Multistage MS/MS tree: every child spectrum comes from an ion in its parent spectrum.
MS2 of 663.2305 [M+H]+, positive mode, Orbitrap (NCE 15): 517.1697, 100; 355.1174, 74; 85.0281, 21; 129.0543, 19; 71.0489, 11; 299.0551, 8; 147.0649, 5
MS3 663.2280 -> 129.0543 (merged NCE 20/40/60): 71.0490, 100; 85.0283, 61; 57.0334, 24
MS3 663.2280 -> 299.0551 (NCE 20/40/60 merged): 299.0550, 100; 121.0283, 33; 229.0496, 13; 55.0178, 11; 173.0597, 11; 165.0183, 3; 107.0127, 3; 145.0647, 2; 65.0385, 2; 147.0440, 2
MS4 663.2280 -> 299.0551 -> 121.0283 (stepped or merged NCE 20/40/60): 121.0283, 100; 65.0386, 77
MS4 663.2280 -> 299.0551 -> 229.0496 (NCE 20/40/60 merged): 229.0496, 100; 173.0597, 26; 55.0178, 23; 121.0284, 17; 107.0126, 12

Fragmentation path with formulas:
C32H39O15+ -(C26H30O12)-> C6H9O3+
Q: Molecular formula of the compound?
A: C32H38O15
Q: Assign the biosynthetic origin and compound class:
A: Shikimates and Phenylpropanoids; Flavonoids
Q: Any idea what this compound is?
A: Epimedoside A
Q: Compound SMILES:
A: CC(C)=CCc1c(OC2OC(CO)C(O)C(O)C2O)cc(O)c2c(=O)c(OC3OC(C)C(O)C(O)C3O)c(-c3ccc(O)cc3)oc12
